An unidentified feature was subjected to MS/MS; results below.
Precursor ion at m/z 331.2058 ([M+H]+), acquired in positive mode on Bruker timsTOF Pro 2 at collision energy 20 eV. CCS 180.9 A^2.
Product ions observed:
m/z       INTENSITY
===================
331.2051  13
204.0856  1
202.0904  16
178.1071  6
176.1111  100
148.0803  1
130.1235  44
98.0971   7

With [M+H]+ as the ion type, we get M = 331.2058 - 1.0073 = 330.1985.
Elemental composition C16H30N2O3S (+2.5 ppm, RDBE 3), picked from 24 formulas within 10 ppm.
Key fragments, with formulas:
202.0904 C9H16NO2S+, loss of C7H15NO
176.1111 C8H18NOS+, loss of C8H13NO2
130.1235 C7H16NO+, loss of C9H15NO2S
98.0971 C6H12N+, loss of C10H19NO3S
Substructure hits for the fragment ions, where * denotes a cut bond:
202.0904 *C(=O)NC1CCCCC1S(=O)CC
176.1111 *NC1CCCCC1S(=O)CC
130.1235 *NCCC1CCCCO1
98.0971 *NC1CCCCC1*
Best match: CCS(=O)C1CCCCC1NC(=O)NCCC1CCCCO1 [C16H30N2O3S]
